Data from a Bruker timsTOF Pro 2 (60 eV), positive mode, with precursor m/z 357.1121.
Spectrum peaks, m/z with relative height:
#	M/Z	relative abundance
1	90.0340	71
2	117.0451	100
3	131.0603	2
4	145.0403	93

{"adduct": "[M+H]+", "formula": "C18H17ClN4O2", "smiles": "O=C(Nc1cccc(Cl)c1N1CCOCC1)c1cccc2cn[nH]c12"}
